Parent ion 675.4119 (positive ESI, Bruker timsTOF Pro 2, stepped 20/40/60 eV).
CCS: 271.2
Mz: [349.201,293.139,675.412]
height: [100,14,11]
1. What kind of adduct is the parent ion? [2M+Na]+
2. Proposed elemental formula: C19H26N4O
3. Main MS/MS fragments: 349.201 C19H26N4NaO+; 293.139 C17H17N4O+
4. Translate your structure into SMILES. CC1(c2ccccc2)CCCN(C(=O)c2ncn(C(C)(C)C)n2)C1
